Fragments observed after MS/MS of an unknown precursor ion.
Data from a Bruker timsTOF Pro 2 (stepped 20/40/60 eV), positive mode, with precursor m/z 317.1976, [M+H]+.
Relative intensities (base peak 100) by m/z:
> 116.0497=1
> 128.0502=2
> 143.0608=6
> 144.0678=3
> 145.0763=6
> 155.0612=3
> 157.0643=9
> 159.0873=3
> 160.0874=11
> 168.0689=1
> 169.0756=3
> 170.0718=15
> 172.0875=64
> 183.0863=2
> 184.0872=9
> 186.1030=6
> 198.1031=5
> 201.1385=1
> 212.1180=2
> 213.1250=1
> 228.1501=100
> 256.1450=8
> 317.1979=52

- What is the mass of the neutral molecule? 316.1899
- For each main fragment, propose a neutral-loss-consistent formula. 228.1501 C14H18N3+; 184.0872 C11H10N3+; 172.0875 C10H10N3+; 170.0718 C10H8N3+; 160.0874 C9H10N3+
- what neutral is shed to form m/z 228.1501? C3H7NO2
- So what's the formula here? C17H24N4O2
- Compute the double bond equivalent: 8
- Which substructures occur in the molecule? amide; alcohol; aniline nitrogen; benzene ring; pyrimidine
- SMILES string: Cc1cccc2ncnc(NC(CC(C)C)C(=O)NCCO)c12
